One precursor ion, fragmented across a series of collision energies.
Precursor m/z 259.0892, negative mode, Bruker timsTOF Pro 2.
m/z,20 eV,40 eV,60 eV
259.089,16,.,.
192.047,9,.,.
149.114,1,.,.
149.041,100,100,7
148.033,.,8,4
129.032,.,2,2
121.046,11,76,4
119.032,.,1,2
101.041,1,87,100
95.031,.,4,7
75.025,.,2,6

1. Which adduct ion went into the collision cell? [M-H]-
2. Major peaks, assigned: 149.041 C9H6FO-, 121.046 C8H6F-
3. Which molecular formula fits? C14H13FN2O2
4. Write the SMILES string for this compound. CC(C#N)CNC(=O)C1=Cc2cc(F)ccc2OC1
5. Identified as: N-(2-cyano-2-methylethyl)-6-fluoro-2H-chromene-3-carboxamide
